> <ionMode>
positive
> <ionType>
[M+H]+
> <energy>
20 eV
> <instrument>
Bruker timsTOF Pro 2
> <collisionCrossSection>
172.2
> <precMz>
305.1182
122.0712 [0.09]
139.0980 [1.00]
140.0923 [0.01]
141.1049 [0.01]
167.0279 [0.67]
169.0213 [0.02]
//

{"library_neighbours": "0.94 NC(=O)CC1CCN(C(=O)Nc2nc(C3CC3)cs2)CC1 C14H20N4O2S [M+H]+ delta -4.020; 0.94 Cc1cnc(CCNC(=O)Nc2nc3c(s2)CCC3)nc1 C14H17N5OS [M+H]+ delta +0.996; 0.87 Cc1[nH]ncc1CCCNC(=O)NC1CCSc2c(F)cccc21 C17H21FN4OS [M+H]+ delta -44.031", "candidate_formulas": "C13H16N6OS (+1.0 ppm), C11H23Cl2FN2O2 (-3.7 ppm), C15H16F4O2 (+7.5 ppm); 48 CHNOPSFCl formulas within 10 ppm", "formula": "C13H16N6OS", "precursor_ion": "C13H17N6OS+", "smiles": "C1(c2n[nH]c(CNC(=O)Nc3nc4c(s3)CCC4)n2)CC1"}
